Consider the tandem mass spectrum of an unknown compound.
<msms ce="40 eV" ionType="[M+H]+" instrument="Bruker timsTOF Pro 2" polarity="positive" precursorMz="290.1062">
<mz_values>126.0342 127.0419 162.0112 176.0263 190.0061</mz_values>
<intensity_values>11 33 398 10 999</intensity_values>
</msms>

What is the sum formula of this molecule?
C15H16ClN3O
Please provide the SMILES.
NCC1CCN(C(=O)c2cc(Cl)cc3cccnc23)C1
Common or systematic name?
1-[1-(6-chloroquinoline-8-carbonyl)pyrrolidin-3-yl]methanamine
